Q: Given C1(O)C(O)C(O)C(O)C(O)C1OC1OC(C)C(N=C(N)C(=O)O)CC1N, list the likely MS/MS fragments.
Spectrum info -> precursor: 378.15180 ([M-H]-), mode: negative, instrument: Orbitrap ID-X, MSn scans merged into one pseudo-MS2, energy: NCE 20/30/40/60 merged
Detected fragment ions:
59.01357 15 C2H3O2-
73.02925 11 C3H5O2-
85.02927 23 C4H5O2-
110.06100 36 C6H8NO-
128.07136 11 C6H10NO2-
161.04524 64 C6H9O5-
172.10871 59 C7H14N3O2-
378.15037 100 C14H24N3O9-
